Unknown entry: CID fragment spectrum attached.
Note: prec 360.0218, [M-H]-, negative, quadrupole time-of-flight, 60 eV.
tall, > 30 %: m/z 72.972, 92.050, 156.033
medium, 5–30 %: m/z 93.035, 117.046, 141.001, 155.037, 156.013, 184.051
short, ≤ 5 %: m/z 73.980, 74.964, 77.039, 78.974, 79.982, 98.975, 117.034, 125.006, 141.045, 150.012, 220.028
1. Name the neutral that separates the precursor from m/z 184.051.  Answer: C6H5ClO2S
2. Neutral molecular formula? C16H12ClN3O3S
3. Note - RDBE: 12
4. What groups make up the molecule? aniline nitrogen, sulfonamide, benzene ring, aryl chloride
5. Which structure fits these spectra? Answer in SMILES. O=c1c(Cl)c(NS(=O)(=O)c2ccccc2)cnn1-c1ccccc1
